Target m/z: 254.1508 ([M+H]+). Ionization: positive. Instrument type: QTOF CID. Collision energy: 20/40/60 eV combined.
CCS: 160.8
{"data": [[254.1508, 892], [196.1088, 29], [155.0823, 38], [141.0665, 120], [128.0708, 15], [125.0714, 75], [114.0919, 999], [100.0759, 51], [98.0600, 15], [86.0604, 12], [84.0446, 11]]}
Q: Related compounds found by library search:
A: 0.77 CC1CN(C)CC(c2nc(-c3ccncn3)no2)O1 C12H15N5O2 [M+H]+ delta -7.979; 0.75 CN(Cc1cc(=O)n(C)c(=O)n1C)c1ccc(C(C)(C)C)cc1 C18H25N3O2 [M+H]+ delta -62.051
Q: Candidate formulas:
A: C9H20FN3O4 (-1.0 ppm), C12H19N3O3 (+3.5 ppm), C10H21F2N3S (+4.3 ppm); 9 CHNOPSFCl formulas within 10 ppm
Q: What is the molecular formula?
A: C12H19N3O3
Q: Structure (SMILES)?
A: CC1COCCN1Cc1cc(=O)n(C)c(=O)n1C
